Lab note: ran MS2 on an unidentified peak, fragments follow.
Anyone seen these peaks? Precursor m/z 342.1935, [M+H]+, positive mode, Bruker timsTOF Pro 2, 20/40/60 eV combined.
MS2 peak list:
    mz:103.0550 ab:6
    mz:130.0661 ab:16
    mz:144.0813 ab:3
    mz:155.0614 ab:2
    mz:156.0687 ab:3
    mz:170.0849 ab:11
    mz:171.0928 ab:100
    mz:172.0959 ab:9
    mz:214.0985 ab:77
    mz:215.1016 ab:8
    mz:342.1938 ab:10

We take [M+H]+, so the intact neutral weighs 342.1935 - 1.0073 = 341.1862 Da.
30 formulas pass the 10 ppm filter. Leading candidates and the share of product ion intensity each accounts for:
C9H25FN9O2P +2.7 ppm, 88%
C18H23N5O2 +3.1 ppm, 96%
C10H27N7O4S +5.0 ppm, 81%
The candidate C18H23N5O2 wins on explained fragment intensity; error +3.1 ppm, RDBE 10.
The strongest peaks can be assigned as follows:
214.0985 C12H12N3O+, loss of C6H12N2O
171.0928 C11H11N2+, loss of C7H13N3O2
170.0849 C11H10N2+, loss of C7H14N3O2
Confirmed: CC(=O)N1CCN(C(=O)NC(c2ccccc2)c2nccn2C)CC1 (C18H23N5O2).
